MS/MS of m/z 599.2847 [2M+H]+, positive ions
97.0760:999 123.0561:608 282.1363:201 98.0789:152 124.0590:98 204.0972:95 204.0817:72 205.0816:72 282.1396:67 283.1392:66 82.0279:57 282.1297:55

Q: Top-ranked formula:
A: C15H17N5O2
Q: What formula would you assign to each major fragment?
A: 282.1363 C15H16N5O+; 123.0561 C6H7N2O+; 97.0760 C5H9N2+
Q: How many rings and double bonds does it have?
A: 10
Q: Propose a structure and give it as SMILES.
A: Cc1c(C(=O)Nc2cccc(N3CCNC3=O)c2)cnn1C
Q: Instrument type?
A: Bruker timsTOF Pro 2
Q: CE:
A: 60 eV
Q: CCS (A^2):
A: 232.4
